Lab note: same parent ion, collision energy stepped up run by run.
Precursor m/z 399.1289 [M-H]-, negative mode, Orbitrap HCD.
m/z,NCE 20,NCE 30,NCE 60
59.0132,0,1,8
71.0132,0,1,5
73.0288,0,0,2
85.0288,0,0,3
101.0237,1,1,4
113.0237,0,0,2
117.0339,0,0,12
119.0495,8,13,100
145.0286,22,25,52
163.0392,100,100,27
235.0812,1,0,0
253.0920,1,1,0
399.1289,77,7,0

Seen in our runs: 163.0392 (C9H7O3-) tops the low-energy scan, 119.0495 (C8H7O-) tops the high-energy scan.
FORMULA	C18H24O10
SMILES	O=C(C=Cc1ccc(O)cc1)OCC(O)COC1OC(CO)C(O)C(O)C1O
NAME	Regaloside A
